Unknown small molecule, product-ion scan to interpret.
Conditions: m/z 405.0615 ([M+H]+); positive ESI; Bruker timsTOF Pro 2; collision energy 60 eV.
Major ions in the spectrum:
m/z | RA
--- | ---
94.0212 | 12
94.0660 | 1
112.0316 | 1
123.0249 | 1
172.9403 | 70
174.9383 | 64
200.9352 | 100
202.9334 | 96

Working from [M+H]+: M = 405.0615 - 1.0073 = 404.0542 Da.
The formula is C19H18BrFN2O2 (+1.6 ppm, RDBE 11).
Candidate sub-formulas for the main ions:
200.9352 C7H3BrFO+, loss of C12H16N2O
172.9403 C6H3BrF+, loss of C13H16N2O2
94.0212 C6H3F+, loss of C13H16BrN2O2
Q: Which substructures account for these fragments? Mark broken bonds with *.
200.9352 *C(=O)c1cc(F)ccc1Br
172.9403 *c1cc(F)ccc1Br
94.0212 *c1ccc(F)cc1*
We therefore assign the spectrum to O=C(Nc1ccccc1)C1CCN(C(=O)c2cc(F)ccc2Br)CC1, a compound of formula C19H18BrFN2O2.
